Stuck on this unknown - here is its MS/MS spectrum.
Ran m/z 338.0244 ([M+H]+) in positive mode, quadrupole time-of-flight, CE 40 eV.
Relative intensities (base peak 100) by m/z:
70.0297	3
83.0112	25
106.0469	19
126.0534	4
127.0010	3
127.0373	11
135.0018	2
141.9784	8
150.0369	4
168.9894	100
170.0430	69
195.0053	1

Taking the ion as [M+H]+, the neutral mass is 338.0244 - 1.0073 = 337.0171 Da.
Taking C11H10F3N3O2S2 from the 101 candidates at 10 ppm (+1.4 ppm error, RDBE 7).
Taking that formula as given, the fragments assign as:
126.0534 C4H7F3N+, loss of C7H4N2O2S2
106.0469 C4H6F2N+, loss of C7H5FN2O2S2
83.0112 C2H2F3+, loss of C9H9N3O2S2
Fragment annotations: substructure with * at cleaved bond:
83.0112 *CC(F)(F)F
It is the C11H10F3N3O2S2 compound drawn as O=C(NCCSc1ncnc2ccsc12)OCC(F)(F)F.
